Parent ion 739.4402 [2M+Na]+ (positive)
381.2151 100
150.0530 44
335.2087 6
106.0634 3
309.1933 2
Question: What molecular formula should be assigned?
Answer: C21H30N2O3
Question: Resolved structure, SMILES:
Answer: c1(CCC2CCN(C(=O)CN3CCCC3C(=O)O)CC2)ccc(C)cc1
Question: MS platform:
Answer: Bruker timsTOF Pro 2
Question: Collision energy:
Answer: 60 eV
Question: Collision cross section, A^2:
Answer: 285.8
